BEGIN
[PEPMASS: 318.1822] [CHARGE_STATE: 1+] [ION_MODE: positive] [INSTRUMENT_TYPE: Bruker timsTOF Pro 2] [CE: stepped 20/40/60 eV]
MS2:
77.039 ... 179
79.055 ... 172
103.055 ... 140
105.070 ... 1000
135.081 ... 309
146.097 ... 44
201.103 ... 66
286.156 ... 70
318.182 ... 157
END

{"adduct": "[M+H]+", "formula": "C17H23N3O3", "groups": "methoxy, secondary amine, benzene ring, pyrazole", "name": "(3S,4S)-N-{[3-(methoxymethyl)phenyl]methyl}-4-[(1-methyl-1H-pyrazol-4-yl)oxy]oxolan-3-amine", "smiles": "COCc1cccc(CNC2COCC2Oc2cnn(C)c2)c1"}
